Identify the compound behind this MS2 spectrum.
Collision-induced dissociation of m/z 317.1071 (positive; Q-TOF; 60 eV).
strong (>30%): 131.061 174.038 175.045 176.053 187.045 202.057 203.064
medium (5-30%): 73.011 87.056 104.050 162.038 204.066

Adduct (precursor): [M+H]+
So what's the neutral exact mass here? 316.0994
What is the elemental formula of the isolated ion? C15H17N4O2S+
What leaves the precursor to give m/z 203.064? C4H6N2O2
What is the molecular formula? C15H16N4O2S
Double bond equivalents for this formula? 10
Canonical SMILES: Cc1csc(-c2cccc(NCC(=O)N3CCNC3=O)c2)n1
